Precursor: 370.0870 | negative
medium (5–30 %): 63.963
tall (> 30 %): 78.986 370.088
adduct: [M-H]-
formula: C18H17N3O4S
fragments: 78.986 CH3O2S-, 63.963 O2S-
smiles: CS(=O)(=O)Cc1ccc(NC(=O)Cn2ncc(=O)c3ccccc32)cc1
name: N-[4-(methanesulfonylmethyl)phenyl]-2-(4-oxo-1,4-dihydrocinnolin-1-yl)acetamide
instrument: Bruker timsTOF Pro 2
collision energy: stepped 20/40/60 eV
ccs: 191.9
